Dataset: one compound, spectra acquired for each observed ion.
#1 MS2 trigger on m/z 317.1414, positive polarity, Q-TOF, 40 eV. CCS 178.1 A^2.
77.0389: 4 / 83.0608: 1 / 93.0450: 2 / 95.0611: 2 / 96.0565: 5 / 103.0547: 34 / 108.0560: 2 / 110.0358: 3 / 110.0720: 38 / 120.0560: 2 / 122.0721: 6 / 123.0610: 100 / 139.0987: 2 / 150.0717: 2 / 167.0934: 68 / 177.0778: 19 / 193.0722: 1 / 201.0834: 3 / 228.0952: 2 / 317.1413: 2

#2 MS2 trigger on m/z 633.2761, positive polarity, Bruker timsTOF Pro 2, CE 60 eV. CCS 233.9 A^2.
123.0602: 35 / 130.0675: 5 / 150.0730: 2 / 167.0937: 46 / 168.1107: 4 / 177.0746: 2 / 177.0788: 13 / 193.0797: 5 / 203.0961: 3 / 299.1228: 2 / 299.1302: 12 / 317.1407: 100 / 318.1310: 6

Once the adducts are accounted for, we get 316.1341 from 317.1414 as [M+H]+, 316.1344 from 633.2761 as [2M+H]+.
formula: C16H17FN4O2
fragments: from the [M+H]+ precursor, 123.0610 C8H8F+; 103.0547 C8H7+; 77.0389 C6H5+
smiles: CC(C(=O)Nc1cc2n(n1)CCN(C)C2=O)c1cccc(F)c1
